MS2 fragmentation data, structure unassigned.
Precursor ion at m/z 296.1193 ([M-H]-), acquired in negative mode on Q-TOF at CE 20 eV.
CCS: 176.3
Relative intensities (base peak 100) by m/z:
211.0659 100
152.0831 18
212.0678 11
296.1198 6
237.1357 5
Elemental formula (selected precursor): C12H18N5O2S-
MS2 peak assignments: 211.0659 C8H11N4OS-, 152.0831 C7H10N3O-
Label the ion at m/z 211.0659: C8H11N4OS-
What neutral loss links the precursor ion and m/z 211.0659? C4H7NO
What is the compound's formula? C12H19N5O2S
What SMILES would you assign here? CC(C)NC(=O)N1CCC(C(=O)Nc2nncs2)CC1
